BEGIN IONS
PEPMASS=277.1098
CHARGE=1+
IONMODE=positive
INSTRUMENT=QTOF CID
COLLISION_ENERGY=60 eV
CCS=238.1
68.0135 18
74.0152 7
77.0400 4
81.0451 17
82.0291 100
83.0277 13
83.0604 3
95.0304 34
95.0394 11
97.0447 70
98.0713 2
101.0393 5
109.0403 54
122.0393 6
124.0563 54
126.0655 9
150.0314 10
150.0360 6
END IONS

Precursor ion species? [M+H]+. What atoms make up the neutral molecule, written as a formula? C13H13FN4O2. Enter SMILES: Cn1cc(C(=O)NC(C(N)=O)c2ccc(F)cc2)cn1. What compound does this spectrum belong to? 2-(4-fluorophenyl)-2-[(1-methyl-1H-pyrazol-4-yl)formamido]acetamide.
